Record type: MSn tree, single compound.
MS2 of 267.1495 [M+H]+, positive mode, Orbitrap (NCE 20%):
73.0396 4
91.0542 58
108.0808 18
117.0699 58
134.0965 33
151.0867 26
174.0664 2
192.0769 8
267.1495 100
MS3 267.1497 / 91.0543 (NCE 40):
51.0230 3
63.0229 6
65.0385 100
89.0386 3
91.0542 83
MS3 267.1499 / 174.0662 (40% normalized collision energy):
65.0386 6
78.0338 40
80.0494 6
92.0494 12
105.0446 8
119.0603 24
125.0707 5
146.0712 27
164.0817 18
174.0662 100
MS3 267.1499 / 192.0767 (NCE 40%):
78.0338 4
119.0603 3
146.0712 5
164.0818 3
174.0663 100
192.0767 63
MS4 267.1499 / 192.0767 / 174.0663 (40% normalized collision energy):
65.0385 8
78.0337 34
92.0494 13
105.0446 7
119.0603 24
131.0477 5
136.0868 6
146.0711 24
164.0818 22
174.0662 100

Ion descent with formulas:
C17H19N2O+, minus C10H12N2O gives C7H7+
Q: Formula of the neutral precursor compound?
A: C17H18N2O
Q: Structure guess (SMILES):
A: O=C(NCc1ccccc1)NC1Cc2ccccc2C1
